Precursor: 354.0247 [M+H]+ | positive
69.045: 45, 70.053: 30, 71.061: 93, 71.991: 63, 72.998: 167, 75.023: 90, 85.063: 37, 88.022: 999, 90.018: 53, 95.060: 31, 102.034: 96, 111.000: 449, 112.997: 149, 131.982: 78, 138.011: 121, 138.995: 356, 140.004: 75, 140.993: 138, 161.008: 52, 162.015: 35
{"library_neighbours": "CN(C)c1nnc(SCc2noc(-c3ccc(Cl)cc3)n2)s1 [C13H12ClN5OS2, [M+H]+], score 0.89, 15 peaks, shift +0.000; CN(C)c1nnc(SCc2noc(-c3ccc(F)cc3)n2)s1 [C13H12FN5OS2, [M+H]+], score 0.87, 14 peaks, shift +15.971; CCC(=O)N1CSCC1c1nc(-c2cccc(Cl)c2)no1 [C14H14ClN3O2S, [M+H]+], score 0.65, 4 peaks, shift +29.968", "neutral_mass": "353.0172", "formula": "C13H12ClN5OS2", "precursor_ion": "C13H13ClN5OS2+", "fragments": "131.982 C3H4N2S2+, 111.000 C6H4Cl+, 75.023 C6H3+", "name": "5-({[5-(2-chlorophenyl)-1,2,4-oxadiazol-3-yl]methyl}sulfanyl)-N,N-dimethyl-1,3,4-thiadiazol-2-amine", "smiles": "CN(C)c1nnc(SCc2noc(-c3ccccc3Cl)n2)s1", "instrument": "Bruker timsTOF Pro 2", "collision_energy": "60 eV", "ccs": "172.4"}
